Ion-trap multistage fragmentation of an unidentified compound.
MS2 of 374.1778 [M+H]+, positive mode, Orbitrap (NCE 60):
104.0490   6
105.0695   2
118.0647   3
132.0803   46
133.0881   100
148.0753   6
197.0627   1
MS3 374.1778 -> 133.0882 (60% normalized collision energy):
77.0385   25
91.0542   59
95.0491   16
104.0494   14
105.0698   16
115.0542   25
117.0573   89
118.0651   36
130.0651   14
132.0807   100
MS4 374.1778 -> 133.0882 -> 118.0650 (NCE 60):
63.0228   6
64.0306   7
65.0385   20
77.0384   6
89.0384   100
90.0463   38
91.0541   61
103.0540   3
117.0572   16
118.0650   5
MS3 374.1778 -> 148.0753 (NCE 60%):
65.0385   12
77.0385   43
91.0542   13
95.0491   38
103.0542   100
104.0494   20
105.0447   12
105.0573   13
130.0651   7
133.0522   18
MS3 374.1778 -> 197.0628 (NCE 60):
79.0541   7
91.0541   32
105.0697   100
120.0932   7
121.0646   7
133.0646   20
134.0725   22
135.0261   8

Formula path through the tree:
C21H28NO3S+ -(C12H17O3S)-> C9H11N+ -(CH3)-> C8H8N+
C21H28NO3S+ -(C11H15NO)-> C10H13O2S+
- Formula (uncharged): C21H27NO3S
- Structure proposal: CCOc1cc(C)c(C(C)C)cc1S(=O)(=O)N1CCCc2ccccc21
